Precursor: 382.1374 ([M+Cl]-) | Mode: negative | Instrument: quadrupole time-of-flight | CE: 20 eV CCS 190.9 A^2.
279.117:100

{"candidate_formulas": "C9H27FN7O2PS (+3.3 ppm), C18H25N3O2S (+3.6 ppm), C15H23F2N3O4 (+6.7 ppm), C13H23F2N7S (-6.8 ppm), C10H24ClF2N7O2 (+9.2 ppm); 47 CHNOPSFCl formulas within 10 ppm", "formula": "C18H25N3O2S", "groups": "amide; nitrile; thioether; benzene ring", "name": "N-[2-({2-[(2-cyano-2-methylethyl)sulfanyl]phenyl}carbamoyl)ethyl]-2,2-dimethylpropanamide", "smiles": "CC(C#N)CSc1ccccc1NC(=O)CCNC(=O)C(C)(C)C"}
